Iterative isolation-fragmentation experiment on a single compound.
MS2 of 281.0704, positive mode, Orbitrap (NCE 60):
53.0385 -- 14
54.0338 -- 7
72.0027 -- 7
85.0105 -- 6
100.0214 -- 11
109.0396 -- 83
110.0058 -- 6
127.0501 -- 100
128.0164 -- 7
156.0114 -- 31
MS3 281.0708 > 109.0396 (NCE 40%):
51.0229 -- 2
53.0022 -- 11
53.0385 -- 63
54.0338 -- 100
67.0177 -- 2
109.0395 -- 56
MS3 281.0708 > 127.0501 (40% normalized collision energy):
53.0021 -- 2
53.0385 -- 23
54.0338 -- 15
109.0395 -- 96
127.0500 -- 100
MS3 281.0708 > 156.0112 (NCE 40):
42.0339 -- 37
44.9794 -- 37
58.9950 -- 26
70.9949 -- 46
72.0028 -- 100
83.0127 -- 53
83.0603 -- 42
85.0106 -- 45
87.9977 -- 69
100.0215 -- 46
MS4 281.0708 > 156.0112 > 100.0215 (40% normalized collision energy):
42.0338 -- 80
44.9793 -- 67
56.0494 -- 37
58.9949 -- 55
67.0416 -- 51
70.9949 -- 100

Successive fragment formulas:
C11H13N4O3S+ -(C6H8N2O2S)-> C5H5N2O+
C11H13N4O3S+ -(C5H7N3O)-> C6H6NO2S+ -(C2O2)-> C4H6NS+
ADDUCT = [M+H]+
FORMULA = C11H12N4O3S
NAME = 4-methyl-2-{[(5-methyl-1H-pyrazol-3-yl)formamido]methyl}-1,3-thiazole-5-carboxylic acid
SMILES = Cc1cc(C(=O)NCc2nc(C)c(C(=O)O)s2)n[nH]1
